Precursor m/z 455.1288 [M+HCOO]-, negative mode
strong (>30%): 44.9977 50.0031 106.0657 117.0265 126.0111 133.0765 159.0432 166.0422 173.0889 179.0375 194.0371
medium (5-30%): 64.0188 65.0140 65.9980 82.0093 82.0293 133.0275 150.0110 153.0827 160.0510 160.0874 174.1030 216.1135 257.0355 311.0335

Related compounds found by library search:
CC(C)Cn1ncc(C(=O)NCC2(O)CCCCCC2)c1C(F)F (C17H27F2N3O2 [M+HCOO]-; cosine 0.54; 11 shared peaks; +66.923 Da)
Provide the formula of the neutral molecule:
C19H21ClF2N4O2
Predicted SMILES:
CC(C)Cn1ncc(C(=O)NC2CCN(c3ccc(Cl)cc3)C2=O)c1C(F)F
Instrument:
Orbitrap ID-X
CE:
NCE 60%
